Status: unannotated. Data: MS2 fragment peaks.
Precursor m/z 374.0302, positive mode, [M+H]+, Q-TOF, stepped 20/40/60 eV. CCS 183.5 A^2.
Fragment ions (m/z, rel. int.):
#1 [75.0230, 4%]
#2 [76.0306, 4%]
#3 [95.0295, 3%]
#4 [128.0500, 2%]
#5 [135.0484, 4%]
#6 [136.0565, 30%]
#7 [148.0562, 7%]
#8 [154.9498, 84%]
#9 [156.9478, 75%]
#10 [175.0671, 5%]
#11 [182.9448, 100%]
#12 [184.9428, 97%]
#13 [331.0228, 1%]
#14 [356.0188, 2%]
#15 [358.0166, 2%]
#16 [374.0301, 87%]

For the [M+H]+ case the neutral comes to 374.0302 - 1.0073 = 373.0229 Da.
Elemental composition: C17H13BrFN3O, +0.9 ppm, RDBE 12.
Diagnostic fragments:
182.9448 C7H4BrO+, loss of C10H10FN3
175.0671 C10H8FN2+, loss of C7H6BrNO
95.0295 C6H4F+, loss of C11H10BrN3O
75.0230 C6H3+, loss of C11H11BrFN3O
The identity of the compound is Cc1c(NC(=O)c2cccc(Br)c2)cnn1-c1ccccc1F, formula C17H13BrFN3O.
